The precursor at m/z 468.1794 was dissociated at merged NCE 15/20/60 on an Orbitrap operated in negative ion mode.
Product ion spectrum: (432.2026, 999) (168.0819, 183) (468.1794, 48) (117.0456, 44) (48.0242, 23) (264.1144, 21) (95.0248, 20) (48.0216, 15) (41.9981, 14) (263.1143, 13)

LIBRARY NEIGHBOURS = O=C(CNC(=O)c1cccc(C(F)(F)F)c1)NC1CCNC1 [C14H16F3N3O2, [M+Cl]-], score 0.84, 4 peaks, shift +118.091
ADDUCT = [M+Cl]-
FORMULA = C24H27N5O3
FRAGMENTS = 432.2026 C24H26N5O3-, 168.0819 C12H10N-
CLASS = Organoheterocyclic compounds > Diazines > Pyrimidines and pyrimidine derivatives
GROUPS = amide, aniline nitrogen, benzene ring, pyrimidine
SMILES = O=C(CCCCCCNC(=O)c1cnc(N(c2ccccc2)c2ccccc2)nc1)NO
